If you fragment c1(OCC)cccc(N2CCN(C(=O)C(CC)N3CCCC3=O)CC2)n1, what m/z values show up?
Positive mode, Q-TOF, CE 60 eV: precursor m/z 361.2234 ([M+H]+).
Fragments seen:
[69.0341 / 10.2 "C4H5O+"; 98.0605 / 3.3 "C5H8NO+"; 98.0969 / 14.1 "C6H12N+"; 126.0918 / 100.0 "C7H12NO+"]
Ion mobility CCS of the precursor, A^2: 181.5
